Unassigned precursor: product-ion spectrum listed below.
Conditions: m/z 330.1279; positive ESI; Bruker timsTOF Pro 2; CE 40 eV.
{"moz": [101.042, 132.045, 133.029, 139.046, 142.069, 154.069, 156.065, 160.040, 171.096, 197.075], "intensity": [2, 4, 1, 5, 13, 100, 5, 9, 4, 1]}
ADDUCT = [M+H]+
NEUTRAL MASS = 329.1198
PRECURSOR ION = C17H20N3O2S+
FRAGMENTS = 160.040 C9H6NO2+; 154.069 C8H12NS+; 142.069 C7H12NS+
FORMULA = C17H19N3O2S
RDBE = 10
GROUPS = amide, benzene ring, thiazole
SMILES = c1ccc2onc(CC(=O)NCCc3nc(CC)c(C)s3)c2c1
